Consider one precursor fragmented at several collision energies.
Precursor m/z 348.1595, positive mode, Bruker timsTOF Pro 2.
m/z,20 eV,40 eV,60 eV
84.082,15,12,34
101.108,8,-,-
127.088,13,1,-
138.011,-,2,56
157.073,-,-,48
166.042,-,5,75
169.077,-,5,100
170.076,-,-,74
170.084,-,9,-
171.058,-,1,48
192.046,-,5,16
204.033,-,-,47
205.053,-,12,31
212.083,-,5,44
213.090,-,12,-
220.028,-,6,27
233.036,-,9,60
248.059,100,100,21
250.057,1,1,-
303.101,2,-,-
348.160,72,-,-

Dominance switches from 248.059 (C12H11ClN3O+) to 169.077 (C11H9N2+) across the collision energy range.
1. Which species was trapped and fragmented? [M+H]+
2. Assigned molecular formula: C17H22ClN5O
3. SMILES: CCc1c(NC(=O)N2CC(N(C)C)C2)cnn1-c1ccccc1Cl
